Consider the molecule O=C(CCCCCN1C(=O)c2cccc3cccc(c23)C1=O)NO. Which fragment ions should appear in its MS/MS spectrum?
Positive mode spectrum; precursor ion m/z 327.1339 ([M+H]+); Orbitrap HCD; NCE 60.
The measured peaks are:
69.0695, 6; 79.0539, 7; 96.0804, 4; 155.0488, 9; 170.0598, 7; 180.0441, 100; 198.0546, 43; 210.0547, 29; 228.0652, 20
